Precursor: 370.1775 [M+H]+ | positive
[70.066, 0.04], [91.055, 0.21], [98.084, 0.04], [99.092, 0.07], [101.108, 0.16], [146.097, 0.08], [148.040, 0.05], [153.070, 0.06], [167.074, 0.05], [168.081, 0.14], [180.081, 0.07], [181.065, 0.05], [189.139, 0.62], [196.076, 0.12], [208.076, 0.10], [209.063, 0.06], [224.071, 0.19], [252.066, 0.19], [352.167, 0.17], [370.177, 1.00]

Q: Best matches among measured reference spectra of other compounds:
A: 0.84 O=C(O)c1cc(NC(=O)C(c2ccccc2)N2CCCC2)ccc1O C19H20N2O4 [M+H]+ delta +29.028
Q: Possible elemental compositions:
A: C12H28ClN7O2S (-3.1 ppm), C11H25FN7O4P (+3.4 ppm), C20H23N3O4 (+3.7 ppm), C12H22F3N7O3 (-9.2 ppm); 66 CHNOPSFCl formulas within 10 ppm
Q: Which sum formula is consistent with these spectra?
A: C20H23N3O4
Q: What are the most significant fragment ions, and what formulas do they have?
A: 352.167 C20H22N3O3+, 252.066 C15H10NO3+, 224.071 C14H10NO2+, 189.139 C12H17N2+, 91.055 C7H7+
Q: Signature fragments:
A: 91.055 = benzyl/tropylium
Q: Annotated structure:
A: O=C(Nc1ccc(O)c(C(=O)O)c1)C(c1ccccc1)N1CCN(C)CC1
Q: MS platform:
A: Bruker timsTOF Pro 2
Q: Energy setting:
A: 20/40/60 eV combined
Q: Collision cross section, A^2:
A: 194.3
